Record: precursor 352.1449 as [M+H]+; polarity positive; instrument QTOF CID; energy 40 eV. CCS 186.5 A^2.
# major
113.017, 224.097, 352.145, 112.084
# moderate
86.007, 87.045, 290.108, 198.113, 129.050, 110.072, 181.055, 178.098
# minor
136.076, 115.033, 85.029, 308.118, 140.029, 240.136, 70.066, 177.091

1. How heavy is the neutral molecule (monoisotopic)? 351.1365
2. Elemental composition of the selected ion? C15H22N5O3S+
3. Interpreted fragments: 290.108 C13H16N5OS+, 224.097 C9H14N5S+, 87.045 C4H7O2+
4. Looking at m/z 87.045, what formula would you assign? C4H7O2+
5. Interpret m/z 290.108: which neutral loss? C2H6O2
6. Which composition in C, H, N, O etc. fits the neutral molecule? C15H21N5O3S
7. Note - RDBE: 8
8. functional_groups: amide, aniline nitrogen, piperazine, imidazole
9. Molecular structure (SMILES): Cc1cn2nc(N3CCN(C(=O)CC4COCCO4)CC3)sc2n1
